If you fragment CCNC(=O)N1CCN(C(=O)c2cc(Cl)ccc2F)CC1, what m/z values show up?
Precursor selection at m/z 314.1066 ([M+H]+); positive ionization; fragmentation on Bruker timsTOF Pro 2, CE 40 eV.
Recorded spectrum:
128.9907:8.0(C6H3ClF+) 156.9860:100.0(C7H3ClFO+) 200.0299:2.3 226.0469:2.5
